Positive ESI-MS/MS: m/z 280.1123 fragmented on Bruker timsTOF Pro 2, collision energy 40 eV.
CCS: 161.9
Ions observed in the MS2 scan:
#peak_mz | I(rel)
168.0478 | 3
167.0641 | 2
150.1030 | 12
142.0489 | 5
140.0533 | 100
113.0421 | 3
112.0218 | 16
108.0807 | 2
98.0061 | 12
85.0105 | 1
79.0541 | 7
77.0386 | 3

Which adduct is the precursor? [M+H]+. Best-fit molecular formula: C13H17N3O2S. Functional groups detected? thiazole. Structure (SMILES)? CCCc1nc(Cn2c3c(sc2=O)CCCC3)no1. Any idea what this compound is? 3-[(5-propyl-1,2,4-oxadiazol-3-yl)methyl]-2,3,4,5,6,7-hexahydro-1,3-benzothiazol-2-one.
